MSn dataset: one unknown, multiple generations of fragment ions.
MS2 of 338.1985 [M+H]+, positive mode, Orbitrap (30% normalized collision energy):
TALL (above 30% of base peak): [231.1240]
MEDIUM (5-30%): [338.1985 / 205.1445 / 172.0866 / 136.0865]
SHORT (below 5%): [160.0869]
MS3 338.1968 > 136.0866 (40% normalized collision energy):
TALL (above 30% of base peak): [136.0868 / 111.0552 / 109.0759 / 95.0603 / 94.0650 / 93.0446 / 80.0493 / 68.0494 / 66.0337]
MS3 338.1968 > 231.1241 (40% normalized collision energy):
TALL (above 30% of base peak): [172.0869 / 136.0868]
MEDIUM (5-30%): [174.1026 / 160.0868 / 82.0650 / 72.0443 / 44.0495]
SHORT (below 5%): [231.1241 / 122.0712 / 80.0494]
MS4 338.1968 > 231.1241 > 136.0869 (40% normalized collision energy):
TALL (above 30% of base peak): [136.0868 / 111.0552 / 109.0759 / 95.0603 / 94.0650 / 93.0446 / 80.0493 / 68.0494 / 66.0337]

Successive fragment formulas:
C19H24N5O+ -(C12H14N2O)-> C7H10N3+
C19H24N5O+ -(C7H9N)-> C12H15N4O+ -(C5H5NO)-> C7H10N3+
{"formula": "C19H23N5O", "smiles": "Cc1ccnc(N2CC3CN(C(=O)Nc4ccccc4C)CC3C2)n1"}
